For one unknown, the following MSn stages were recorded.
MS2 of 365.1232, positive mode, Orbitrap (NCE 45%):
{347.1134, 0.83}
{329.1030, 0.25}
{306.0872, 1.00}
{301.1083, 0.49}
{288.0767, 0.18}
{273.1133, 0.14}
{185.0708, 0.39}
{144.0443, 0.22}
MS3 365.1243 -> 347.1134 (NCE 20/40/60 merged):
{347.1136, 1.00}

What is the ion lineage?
C19H17N4O4+ -(H2O)-> C19H15N4O3+
1. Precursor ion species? [M+H]+
2. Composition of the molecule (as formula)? C19H16N4O4
3. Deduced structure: Cc1cc(Nc2ccccc2C(=O)O)nc(Nc2cccc(C(=O)O)c2)n1
